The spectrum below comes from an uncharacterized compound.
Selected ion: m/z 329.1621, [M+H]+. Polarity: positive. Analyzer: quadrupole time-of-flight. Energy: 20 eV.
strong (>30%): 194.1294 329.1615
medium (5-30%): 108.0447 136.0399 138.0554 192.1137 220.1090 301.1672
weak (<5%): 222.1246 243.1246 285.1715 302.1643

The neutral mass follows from [M+H]+ as 329.1621 - 1.0073 = 328.1548 Da.
Candidates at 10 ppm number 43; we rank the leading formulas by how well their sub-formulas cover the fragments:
C15H25N2O4P -1.1 ppm, 98%
C16H25ClN2O3 -1.7 ppm, 98%
C17H20N4O3 +3.9 ppm, 98%
Equal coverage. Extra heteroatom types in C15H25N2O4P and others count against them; C17H20N4O3 stands (+3.9 ppm, RDBE 10).
Product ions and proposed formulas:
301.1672 C16H21N4O2+, loss of carbon monoxide (CO)
220.1090 C11H14N3O2+, loss of C6H7NO
194.1294 C10H16N3O+, loss of C7H5NO2
192.1137 C10H14N3O+, loss of C7H7NO2
138.0554 C7H8NO2+, loss of C10H13N3O
136.0399 C7H6NO2+, loss of C10H15N3O
108.0447 C6H6NO+, loss of C11H15N3O2
Answer: C17H20N4O3, C1(c2nocc2C(=O)N2CC3CCCC3(c3nnc(C)o3)C2)CC1
